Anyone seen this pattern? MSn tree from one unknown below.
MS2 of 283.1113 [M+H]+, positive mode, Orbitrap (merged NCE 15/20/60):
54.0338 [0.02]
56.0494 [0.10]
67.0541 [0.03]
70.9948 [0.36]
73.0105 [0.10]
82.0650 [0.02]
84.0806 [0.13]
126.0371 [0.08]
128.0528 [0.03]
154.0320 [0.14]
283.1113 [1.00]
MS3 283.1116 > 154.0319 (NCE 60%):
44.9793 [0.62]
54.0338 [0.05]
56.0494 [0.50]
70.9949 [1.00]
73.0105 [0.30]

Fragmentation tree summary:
C13H19N2O3S+ -(C6H11NO2)-> C7H8NOS+
Identify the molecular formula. C13H18N2O3S. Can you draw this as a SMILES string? CCc1nc(C)c(C(=O)N2CCC(C)(C(=O)O)C2)s1.
